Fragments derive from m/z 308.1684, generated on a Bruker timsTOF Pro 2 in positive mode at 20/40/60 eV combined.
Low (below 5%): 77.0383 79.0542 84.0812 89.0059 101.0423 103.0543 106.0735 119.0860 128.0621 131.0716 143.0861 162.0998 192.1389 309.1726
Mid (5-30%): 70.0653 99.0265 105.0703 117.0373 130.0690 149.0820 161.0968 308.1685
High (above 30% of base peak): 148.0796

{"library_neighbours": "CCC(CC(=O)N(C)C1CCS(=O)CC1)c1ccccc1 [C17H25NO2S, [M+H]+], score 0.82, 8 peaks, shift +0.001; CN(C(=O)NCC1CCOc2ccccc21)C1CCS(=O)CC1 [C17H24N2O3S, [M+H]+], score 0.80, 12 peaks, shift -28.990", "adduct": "[M+H]+", "formula": "C17H25NO2S", "fragments": "161.0968 C11H13O+; 148.0796 C6H14NOS+; 130.0690 C6H12NS+; 117.0373 C5H9OS+; 105.0703 C8H9+", "smiles": "Cc1ccc(CCCC(=O)N(C)C2CCS(=O)CC2)cc1"}
